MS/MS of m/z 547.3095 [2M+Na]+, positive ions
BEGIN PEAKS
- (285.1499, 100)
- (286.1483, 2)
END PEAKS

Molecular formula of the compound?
C14H19FN4
MS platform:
Bruker timsTOF Pro 2
Energy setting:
stepped 20/40 eV
CCS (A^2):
217.9
